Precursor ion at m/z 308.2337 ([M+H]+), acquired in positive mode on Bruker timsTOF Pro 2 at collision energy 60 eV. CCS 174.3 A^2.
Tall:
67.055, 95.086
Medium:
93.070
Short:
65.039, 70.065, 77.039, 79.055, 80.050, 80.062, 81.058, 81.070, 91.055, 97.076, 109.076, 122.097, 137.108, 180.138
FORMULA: C17H29N3O2
GROUPS: amide; methoxy; pyrazole
SMILES: COCCC1(C(=O)NC(C)Cn2nc(C)cc2C)CCCC1
